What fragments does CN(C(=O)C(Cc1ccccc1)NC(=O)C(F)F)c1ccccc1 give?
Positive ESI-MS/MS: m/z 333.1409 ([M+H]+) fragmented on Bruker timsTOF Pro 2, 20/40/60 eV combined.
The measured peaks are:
- high, 30-100%: 93.0588, 103.0553, 108.0818, 198.0736
- mid, 5-30%: 77.0397, 118.0661, 119.0740, 120.0817, 160.0566, 180.0630
- low, 0-5%: 133.0458, 153.0520
